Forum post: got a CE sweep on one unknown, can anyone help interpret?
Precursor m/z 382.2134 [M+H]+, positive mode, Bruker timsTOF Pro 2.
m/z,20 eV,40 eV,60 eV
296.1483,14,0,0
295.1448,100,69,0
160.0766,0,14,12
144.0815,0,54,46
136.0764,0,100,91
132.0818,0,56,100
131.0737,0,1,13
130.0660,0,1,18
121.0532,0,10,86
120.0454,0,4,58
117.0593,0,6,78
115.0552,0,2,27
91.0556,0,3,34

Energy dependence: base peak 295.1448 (C18H19N2O2+) at low CE -> 132.0818 (C9H10N+) at high CE.
Q: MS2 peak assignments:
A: 295.1448 C18H19N2O2+, 160.0766 C10H10NO+, 144.0815 C10H10N+, 136.0764 C8H10NO+, 132.0818 C9H10N+, 131.0737 C9H9N+, 130.0660 C9H8N+, 121.0532 C7H7NO+
Q: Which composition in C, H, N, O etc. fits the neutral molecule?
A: C22H27N3O3
Q: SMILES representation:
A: COc1ccccc1N1CCC(Nc2ccccc2CN2CCOCC2)C1=O
Q: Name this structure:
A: 1-(2-methoxyphenyl)-3-({2-[(morpholin-4-yl)methyl]phenyl}amino)pyrrolidin-2-one
